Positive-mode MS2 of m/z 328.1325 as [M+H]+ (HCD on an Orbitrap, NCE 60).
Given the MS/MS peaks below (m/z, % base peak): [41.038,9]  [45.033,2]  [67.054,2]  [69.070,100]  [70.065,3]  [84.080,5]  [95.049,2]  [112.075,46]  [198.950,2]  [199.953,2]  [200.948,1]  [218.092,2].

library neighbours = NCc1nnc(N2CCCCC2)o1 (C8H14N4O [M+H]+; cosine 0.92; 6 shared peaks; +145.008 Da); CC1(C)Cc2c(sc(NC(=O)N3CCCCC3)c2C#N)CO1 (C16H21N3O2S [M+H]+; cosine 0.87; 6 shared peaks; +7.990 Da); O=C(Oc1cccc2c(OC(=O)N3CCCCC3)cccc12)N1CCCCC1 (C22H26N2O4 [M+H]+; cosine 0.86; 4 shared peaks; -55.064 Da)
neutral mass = 327.1253
candidate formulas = C14H21N3O4S (-0.2 ppm), C12H23F2N3OS2 (+0.5 ppm), C15H14FN7O (+2.6 ppm); 23 CHNOPSFCl formulas within 5 ppm
formula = C14H21N3O4S
fragments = 112.075 C6H10NO+, 84.080 C5H10N+, 69.070 C5H9+, 41.038 C3H5+
smiles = CN(C)S(=O)(=O)Nc1cccc(OC(=O)N2CCCCC2)c1
